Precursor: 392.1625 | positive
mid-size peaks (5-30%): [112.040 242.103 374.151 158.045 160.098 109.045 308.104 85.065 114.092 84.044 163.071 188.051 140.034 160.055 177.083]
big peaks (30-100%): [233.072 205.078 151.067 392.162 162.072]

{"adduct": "[M+H]+", "formula": "C19H22FN3O5", "fragments": "374.151 C19H21FN3O4+, 233.072 C12H10FN2O2+, 205.078 C11H10FN2O+, 151.067 C8H8FN2+, 112.040 C5H6NO2+", "neutral_losses": "H2O (water) to 374.151", "groups": "carboxylic acid, amide, benzene ring, aryl fluoride", "smiles": "Cc1ccc(-c2noc(CCC(=O)N(CC(=O)O)C3CCOCC3)n2)cc1F", "instrument": "Bruker timsTOF Pro 2", "collision_energy": "stepped 20/40/60 eV", "ccs": "194.6"}
